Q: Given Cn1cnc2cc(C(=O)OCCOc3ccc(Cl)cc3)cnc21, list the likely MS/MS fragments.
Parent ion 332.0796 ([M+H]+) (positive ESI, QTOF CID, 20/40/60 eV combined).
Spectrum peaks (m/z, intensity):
93.046 3
132.056 17 C7H6N3+
133.064 41
160.051 4
160.088 3 C9H10N3+
161.095 2
178.062 54 C8H8N3O2+
332.080 100 C16H15ClN3O3+
Ion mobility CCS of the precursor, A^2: 168.9
